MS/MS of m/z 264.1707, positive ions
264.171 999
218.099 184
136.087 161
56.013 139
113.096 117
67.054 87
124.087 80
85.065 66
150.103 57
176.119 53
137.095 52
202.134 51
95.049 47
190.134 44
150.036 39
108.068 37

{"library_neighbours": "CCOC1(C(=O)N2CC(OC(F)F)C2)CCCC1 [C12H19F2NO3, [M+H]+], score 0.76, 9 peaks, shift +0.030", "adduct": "[M+H]+", "formula": "C14H21N3O2", "fragments": "176.119 C10H14N3+; 150.103 C8H12N3+; 137.095 C7H11N3+; 136.087 C7H10N3+; 124.087 C6H10N3+; 113.096 C7H13O+; 85.065 C5H9O+; 67.054 C5H7+", "groups": "carboxylic acid; piperidine; pyrimidine", "smiles": "CCc1cc(N2CCCC(CCC(=O)O)C2)ncn1", "instrument": "Orbitrap ID-X", "collision_energy": "merged NCE 20/60"}
